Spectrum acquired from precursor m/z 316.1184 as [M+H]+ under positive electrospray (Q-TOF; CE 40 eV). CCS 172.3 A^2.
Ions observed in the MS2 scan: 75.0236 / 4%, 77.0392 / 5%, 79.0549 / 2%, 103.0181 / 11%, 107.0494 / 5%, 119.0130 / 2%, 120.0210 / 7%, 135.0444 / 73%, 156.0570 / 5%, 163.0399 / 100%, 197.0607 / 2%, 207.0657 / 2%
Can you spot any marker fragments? 77.0392 = phenyl. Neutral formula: C17H17NO5. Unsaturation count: 10. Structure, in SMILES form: COC(=O)c1cccc(C(=O)N2CCOC(c3ccco3)C2)c1.
